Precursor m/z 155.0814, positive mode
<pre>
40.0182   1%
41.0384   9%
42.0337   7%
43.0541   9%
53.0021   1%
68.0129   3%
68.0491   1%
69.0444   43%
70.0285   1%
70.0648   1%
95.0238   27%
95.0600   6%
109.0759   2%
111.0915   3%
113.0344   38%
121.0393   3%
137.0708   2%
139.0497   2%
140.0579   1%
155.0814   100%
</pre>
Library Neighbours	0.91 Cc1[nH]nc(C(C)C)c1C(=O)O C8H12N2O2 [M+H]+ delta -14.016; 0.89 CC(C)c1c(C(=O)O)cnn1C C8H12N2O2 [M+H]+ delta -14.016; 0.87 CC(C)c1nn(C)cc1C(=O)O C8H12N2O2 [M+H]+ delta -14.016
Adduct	[M+H]+
Formula	C7H10N2O2
Fragments	121.0393 C6H5N2O+, 113.0344 C4H5N2O2+, 111.0915 C6H11N2+, 95.0600 C5H7N2+, 95.0238 C4H3N2O+, 69.0444 C3H5N2+, 43.0541 C3H7+, 41.0384 C3H5+
Neutral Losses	C3H6 (propene) to 113.0344, CO2 (carbon dioxide) to 111.0915
Smiles	O=C(O)c1cn[nH]c1C(C)C
Instrument	Orbitrap ID-X, MSn scans merged into one pseudo-MS2
Collision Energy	merged NCE 20/30/40/60
